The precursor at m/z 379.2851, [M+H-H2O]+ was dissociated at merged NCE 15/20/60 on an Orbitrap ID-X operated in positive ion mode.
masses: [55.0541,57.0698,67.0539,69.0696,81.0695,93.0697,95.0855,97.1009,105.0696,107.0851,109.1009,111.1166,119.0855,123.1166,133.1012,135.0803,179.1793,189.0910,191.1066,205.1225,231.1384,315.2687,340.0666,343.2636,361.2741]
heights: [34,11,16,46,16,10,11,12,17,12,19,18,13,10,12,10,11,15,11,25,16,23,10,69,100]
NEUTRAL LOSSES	H2O (water) to 361.2741, H4O2 (two waters) to 343.2636
FORMULA	C23H40O5
GROUPS	carboxylic acid; alcohol
SMILES	CCC(C)CC(C)CC(CO)CC(C)C=C(C)C=C(CC(C)C(=O)O)C(=O)O
NAME	Radiclonic acid
